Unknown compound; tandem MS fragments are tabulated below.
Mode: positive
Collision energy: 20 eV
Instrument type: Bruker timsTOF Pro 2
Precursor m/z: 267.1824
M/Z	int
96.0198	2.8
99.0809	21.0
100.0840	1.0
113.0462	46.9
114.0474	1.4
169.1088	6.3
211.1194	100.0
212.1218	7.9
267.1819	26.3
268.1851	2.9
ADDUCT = [M+H]+
NEUTRAL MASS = 266.1743
PRECURSOR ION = C13H23N4O2+
FRAGMENTS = 211.1194 C9H15N4O2+; 169.1088 C7H13N4O+; 113.0462 C3H5N4O+; 99.0809 C6H11O+
NEUTRAL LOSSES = C4H8 (butene) to 211.1194
FORMULA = C13H22N4O2
RDBE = 5
GROUPS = amide
SMILES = CC1(NC(=O)c2ncn(C(C)(C)C)n2)CCCOC1
